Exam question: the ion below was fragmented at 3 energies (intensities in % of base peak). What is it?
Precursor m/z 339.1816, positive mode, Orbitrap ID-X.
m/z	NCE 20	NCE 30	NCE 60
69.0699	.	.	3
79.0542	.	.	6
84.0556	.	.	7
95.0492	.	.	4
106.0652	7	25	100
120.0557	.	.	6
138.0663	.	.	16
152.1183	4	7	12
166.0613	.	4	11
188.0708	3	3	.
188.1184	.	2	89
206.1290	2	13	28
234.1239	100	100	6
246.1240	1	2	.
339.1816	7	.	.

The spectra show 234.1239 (C12H16N3O2+) as the strongest signal at low energy, with 106.0652 (C7H8N+) taking its place at high energy.
1. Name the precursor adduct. [M+H]+
2. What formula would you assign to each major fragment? 234.1239 C12H16N3O2+; 206.1290 C11H16N3O+; 188.1184 C11H14N3+; 166.0613 C7H8N3O2+; 152.1183 C8H14N3+; 138.0663 C6H8N3O+; 106.0652 C7H8N+
3. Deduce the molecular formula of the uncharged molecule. C19H22N4O2
4. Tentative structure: O=C(Nc1cc(C2CCCC2)[nH]n1)C1CC(=O)N(c2ccccc2)C1
